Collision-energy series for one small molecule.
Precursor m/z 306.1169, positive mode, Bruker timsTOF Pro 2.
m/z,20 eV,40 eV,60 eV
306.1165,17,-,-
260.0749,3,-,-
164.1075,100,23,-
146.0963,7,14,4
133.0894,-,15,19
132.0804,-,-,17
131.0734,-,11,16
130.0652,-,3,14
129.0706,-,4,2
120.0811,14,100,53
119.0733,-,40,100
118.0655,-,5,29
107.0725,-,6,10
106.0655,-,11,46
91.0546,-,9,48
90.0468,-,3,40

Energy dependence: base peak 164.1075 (C10H14NO+) at low CE -> 119.0733 (C8H9N+) at high CE.
{"adduct": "[M+H]+", "formula": "C16H19NO3S", "smiles": "O=S(=O)(Cc1cccc(NCCCO)c1)c1ccccc1"}
